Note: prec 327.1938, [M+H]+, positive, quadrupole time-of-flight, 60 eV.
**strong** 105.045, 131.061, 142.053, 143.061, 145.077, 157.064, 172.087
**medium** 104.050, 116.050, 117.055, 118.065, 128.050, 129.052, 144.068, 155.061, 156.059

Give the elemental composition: C17H22N6O. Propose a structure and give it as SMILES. CN1C(=O)NC2CN(Cc3cn(C)nc3-c3cccnc3)CCC21.
